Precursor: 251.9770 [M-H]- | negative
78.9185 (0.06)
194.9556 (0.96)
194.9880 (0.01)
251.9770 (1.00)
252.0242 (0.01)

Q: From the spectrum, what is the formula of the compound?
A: C9H8BrN3O
Q: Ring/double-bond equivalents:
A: 7
Q: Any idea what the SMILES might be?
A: CNC(=O)c1n[nH]c2ccc(Br)cc12
Q: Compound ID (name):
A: 5-bromo-N-methyl-1H-indazole-3-carboxamide
Q: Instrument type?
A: Orbitrap ID-X
Q: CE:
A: 20% (normalized)
